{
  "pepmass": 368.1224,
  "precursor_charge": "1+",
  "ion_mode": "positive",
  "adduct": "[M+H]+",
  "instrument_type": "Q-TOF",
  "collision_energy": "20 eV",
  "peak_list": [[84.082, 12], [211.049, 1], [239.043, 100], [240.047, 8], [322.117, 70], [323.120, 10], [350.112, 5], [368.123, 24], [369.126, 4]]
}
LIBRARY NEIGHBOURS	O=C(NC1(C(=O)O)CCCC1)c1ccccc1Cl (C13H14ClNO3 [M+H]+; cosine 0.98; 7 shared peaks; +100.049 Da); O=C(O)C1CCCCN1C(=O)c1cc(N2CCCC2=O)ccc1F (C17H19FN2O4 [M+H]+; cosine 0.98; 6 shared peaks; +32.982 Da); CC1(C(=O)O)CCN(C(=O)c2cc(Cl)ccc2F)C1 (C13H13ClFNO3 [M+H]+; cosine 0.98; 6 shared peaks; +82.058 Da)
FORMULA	C17H16F3N3O3
FRAGMENTS	322.117 C16H15F3N3O+; 239.043 C11H6F3N2O+; 84.082 C5H10N+
SMILES	O=C(O)C1CCCCN1C(=O)c1cccc(-n2ccc(C(F)(F)F)n2)c1
